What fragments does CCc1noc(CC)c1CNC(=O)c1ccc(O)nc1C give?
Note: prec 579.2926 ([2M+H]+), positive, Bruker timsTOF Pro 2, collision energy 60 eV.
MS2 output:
110.061 403 C6H8NO+
110.098 205 C7H12N+
126.091 137 C7H12NO+
136.040 999 C7H6NO2+
138.093 125 C8H12NO+
153.066 705 C7H9N2O2+
165.065 248
290.151 340 C15H20N3O3+
